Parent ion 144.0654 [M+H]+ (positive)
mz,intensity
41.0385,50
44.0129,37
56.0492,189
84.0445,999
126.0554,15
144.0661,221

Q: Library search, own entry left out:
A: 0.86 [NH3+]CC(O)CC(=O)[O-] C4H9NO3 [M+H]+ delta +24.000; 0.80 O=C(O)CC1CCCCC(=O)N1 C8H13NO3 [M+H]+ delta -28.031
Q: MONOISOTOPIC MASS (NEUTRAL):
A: 143.0582
Q: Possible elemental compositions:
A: C6H9NO3 (-0.8 ppm)
Q: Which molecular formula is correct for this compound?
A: C6H9NO3
Q: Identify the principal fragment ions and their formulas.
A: 84.0445 C4H6NO+; 56.0492 C3H6N+; 41.0385 C3H5+
Q: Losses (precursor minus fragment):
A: C2H4O2 (acetic acid) to 84.0445
Q: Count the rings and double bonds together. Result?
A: 3
Q: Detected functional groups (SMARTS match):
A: carboxylic acid, lactam
Q: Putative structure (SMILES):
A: O=C(O)CC1CCC(=O)N1
Q: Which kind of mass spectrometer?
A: Orbitrap ID-X
Q: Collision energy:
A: NCE 20/30/60 merged
